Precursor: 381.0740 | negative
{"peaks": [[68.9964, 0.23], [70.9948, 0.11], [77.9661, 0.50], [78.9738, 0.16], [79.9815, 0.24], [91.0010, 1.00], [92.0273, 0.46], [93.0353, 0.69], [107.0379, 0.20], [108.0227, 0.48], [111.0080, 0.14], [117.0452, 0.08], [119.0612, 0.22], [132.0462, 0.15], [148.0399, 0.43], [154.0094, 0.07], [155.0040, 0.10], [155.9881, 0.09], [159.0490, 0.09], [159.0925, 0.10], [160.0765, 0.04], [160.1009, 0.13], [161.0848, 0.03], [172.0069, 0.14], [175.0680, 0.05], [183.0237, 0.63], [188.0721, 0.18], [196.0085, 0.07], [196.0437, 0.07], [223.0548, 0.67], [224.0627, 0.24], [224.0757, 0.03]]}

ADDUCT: [M-H]-
FORMULA: C14H17F3N2O5S
NAME: 2-[2,2-dimethyl-6-(trifluoromethyl)morpholin-4-yl]-5-sulfamoylbenzoic acid
SMILES: CC1(C)CN(c2ccc(S(N)(=O)=O)cc2C(=O)O)CC(C(F)(F)F)O1
INSTRUMENT: Bruker timsTOF Pro 2
COLLISION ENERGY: 60 eV
CCS: 184.2
